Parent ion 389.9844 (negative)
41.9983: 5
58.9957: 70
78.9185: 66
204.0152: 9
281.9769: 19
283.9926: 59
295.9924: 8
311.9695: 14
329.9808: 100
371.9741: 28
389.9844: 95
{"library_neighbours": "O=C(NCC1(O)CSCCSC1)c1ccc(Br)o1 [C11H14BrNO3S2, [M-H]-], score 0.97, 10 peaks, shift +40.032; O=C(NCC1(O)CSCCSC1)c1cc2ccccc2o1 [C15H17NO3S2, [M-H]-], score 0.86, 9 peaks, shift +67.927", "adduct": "[M-H]-", "formula": "C14H18BrNO3S2", "fragments": "329.9808 C12H13BrNO3S-, 78.9185 Br-, 58.9957 C2H3S-", "name": "2-Bromo-N-[(6-hydroxy-1,4-dithiepan-6-yl)methyl]-5-methoxybenzamide", "smiles": "COc1ccc(Br)c(C(=O)NCC2(O)CSCCSC2)c1", "instrument": "Orbitrap ID-X", "collision_energy": "NCE 20"}
